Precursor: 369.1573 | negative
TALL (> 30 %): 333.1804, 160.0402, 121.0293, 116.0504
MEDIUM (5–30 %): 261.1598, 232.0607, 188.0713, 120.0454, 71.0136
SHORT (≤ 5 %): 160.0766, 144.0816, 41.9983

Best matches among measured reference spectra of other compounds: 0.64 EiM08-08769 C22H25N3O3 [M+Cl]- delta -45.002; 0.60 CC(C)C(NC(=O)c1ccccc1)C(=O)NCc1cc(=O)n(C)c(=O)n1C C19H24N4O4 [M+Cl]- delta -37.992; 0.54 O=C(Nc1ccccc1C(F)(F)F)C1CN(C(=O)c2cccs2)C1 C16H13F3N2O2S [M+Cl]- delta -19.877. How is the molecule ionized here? [M+Cl]-. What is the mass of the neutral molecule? 334.1893. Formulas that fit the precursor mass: C13H26F4N2O3 (-0.2 ppm), C13H27ClN6O2 (-1.5 ppm), C18H26N2O4 (-4.1 ppm); 13 CHNOPSFCl formulas within 5 ppm. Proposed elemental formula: C18H26N2O4. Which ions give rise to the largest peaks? 333.1804 C18H25N2O4-, 261.1598 C15H21N2O2-, 232.0607 C12H10NO4-, 188.0713 C11H10NO2-, 160.0402 C9H6NO2-, 120.0454 C7H6NO-, 116.0504 C8H6N-, 71.0136 C3H3O2-. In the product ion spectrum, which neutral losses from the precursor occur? ClH (hydrogen chloride) to 333.1804. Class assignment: Organic acids and derivatives > Carboxylic acids and derivatives > Amino acids, peptides, and analogues. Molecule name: proglumide. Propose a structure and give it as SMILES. CCCN(CCC)C(=O)C(CCC(=O)O)NC(=O)c1ccccc1. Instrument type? Orbitrap ID-X, MSn scans merged into one pseudo-MS2. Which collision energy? stepped or merged NCE 15/20/40/60.
